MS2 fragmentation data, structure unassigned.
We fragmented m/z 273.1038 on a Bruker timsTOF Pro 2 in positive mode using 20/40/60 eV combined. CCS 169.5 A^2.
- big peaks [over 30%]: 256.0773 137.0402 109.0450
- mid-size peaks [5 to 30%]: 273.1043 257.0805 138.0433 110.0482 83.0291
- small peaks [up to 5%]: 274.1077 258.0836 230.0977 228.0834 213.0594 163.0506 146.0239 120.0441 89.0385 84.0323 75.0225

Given [M+H]+, one obtains M = 273.1038 - 1.0073 = 272.0965 Da.
Got 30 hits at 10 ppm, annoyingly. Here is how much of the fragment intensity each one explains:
C6H15F2N6O2P +1.1 ppm, 94%
C15H13FN2O2 +1.5 ppm, 94%
C12H14F2N2O3 -2.7 ppm, 93%
In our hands C15H13FN2O2 and C6H15F2N6O2P covered the product ions equally; we went with C15H13FN2O2 (+1.5 ppm, RDBE 10).
Sub-formulas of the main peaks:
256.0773 C15H11FNO2+, loss of ammonia (H3N)
230.0977 C14H13FNO+, loss of isocyanic acid (CHNO)
137.0402 C8H6FO+, loss of C7H8N2O
109.0450 C7H6F+, loss of C8H8N2O2; fluorobenzyl
Parts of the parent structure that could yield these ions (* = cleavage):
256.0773 *C(=O)c1cccc(NC(=O)c2cccc(F)c2C)c1
230.0977 *c1cccc(NC(=O)c2cccc(F)c2C)c1
137.0402 *C(=O)c1cccc(F)c1C
109.0450 *c1cccc(F)c1C
Formula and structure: C15H13FN2O2; Cc1c(F)cccc1C(=O)Nc1cccc(C(N)=O)c1
